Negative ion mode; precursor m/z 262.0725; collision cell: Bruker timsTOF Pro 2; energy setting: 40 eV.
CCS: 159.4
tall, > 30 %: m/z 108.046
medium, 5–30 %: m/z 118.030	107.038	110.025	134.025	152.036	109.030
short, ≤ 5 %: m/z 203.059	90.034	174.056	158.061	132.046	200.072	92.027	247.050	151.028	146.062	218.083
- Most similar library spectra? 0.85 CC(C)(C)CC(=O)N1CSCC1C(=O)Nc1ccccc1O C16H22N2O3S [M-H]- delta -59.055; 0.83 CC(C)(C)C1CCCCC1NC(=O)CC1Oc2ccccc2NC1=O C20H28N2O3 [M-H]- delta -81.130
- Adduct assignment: [M-H]-
- MONOISOTOPIC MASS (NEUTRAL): 263.0794
- What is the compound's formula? C13H13NO5
- Connectivity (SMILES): CC1(C)CC(=O)N(c2ccc(C(=O)O)c(O)c2)C1=O
